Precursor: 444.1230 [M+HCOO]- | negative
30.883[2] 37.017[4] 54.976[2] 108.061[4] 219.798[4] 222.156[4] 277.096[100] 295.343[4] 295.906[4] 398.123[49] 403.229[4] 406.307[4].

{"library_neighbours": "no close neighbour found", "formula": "C20H21N3O4S", "precursor_ion": "C21H22N3O6S-", "smiles": "c1cccc2c(C(=O)NCC3CN(S(=O)(=O)CC)C3)cc(-c3ccco3)nc12", "instrument": "Bruker timsTOF Pro 2", "collision_energy": "20/40/60 eV combined", "ccs": "280.1"}
